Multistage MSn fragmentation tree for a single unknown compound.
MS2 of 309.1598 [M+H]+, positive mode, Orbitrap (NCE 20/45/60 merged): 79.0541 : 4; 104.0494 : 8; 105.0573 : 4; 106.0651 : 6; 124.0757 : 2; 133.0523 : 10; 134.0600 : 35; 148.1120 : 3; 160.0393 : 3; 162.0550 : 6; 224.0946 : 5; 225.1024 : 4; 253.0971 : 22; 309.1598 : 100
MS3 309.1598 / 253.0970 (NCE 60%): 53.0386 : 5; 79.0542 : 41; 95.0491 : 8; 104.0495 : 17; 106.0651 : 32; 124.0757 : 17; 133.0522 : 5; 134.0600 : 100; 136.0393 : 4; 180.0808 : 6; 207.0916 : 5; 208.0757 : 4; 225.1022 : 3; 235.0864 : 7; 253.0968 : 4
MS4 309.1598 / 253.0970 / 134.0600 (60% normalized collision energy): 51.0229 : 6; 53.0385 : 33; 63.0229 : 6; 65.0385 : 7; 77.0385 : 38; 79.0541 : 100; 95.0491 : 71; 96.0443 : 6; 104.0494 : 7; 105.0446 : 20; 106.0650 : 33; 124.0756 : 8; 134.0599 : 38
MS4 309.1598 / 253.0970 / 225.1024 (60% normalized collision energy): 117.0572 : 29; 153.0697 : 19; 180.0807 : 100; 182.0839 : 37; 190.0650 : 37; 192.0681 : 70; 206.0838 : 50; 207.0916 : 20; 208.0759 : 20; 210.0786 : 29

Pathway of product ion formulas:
C19H21N2O2+, minus C4H8 gives C15H13N2O2+, minus C7H5NO gives C8H8NO+
C19H21N2O2+, minus C4H8 gives C15H13N2O2+, minus CO gives C14H13N2O+
Which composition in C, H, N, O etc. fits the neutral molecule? C19H20N2O2. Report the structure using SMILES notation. c1(C)ccc2oc(C(=O)N(CCCC)c3ccccc3)cc2n1. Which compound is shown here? N-butyl-5-methyl-N-phenylfuro[3,2-b]pyridine-2-carboxamide.
